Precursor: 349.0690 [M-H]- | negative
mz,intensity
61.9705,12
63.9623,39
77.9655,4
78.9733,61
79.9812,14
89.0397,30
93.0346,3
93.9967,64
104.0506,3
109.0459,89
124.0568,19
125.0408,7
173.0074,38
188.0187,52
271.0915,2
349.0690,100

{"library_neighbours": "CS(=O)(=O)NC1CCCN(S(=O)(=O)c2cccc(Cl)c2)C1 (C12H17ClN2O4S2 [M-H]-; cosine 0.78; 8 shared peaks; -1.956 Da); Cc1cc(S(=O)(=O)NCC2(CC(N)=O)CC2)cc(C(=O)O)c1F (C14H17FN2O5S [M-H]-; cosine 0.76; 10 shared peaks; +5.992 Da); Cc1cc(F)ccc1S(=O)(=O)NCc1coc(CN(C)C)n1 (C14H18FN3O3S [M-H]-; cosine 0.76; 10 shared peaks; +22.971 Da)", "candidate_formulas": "C12H14F3N4O3P (+2.0 ppm), C13H19FN2O4S2 (-2.1 ppm), C13H22ClF3OS2 (+2.9 ppm), C10H20FO10P (-4.4 ppm), C11H20ClFO9 (-4.9 ppm); 66 CHNOPSFCl formulas within 5 ppm", "formula": "C13H19FN2O4S2", "smiles": "Cc1ccc(S(=O)(=O)N2CCCC(NS(C)(=O)=O)C2)cc1F", "instrument": "Orbitrap ID-X, MSn scans merged into one pseudo-MS2", "collision_energy": "NCE 20/40/45/60 merged"}
